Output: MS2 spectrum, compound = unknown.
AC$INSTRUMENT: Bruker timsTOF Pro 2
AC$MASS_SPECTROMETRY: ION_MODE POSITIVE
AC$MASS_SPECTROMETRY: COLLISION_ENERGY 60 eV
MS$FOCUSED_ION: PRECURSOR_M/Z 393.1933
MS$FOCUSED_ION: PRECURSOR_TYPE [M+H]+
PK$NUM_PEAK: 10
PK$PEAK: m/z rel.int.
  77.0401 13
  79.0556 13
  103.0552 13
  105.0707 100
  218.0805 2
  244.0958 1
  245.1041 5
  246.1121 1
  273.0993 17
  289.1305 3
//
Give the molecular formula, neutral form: C22H24N4O3
Elucidated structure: CCCc1nc2c3cc(OC)c(OC)cc3n(Cc3ccc(C)cc3)c(=O)n2n1
